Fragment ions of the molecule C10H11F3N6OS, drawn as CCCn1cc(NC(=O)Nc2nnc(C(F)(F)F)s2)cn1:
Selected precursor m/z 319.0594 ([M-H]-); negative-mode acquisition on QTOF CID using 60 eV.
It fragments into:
```text
68.996/5
72.987/32
109.002/42
112.967/100
126.970/9
167.984/23
```
CCS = 170.3
